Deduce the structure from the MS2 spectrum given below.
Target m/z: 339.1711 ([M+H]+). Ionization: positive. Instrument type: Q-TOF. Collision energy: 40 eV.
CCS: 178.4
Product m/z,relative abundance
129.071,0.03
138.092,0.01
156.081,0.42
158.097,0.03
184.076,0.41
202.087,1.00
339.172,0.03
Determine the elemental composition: C20H22N2O3. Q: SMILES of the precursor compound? Cc1ccc2cc(C(=O)OCC3CC(=O)N(C4CC4)C3)c(C)nc2c1. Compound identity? (1-cyclopropyl-5-oxopyrrolidin-3-yl)methyl 2,7-dimethylquinoline-3-carboxylate.
